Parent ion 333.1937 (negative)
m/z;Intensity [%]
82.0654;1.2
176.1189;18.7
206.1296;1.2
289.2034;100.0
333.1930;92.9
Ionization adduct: [M-H]-. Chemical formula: C17H26N4O3. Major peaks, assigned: 289.2034 C16H25N4O-, 176.1189 C10H14N3-. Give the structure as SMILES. CC(C)CC(NC(=O)c1ccnc(N2CCN(C)CC2)c1)C(=O)O. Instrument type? Bruker timsTOF Pro 2. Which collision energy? 20 eV. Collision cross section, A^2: 196.8.
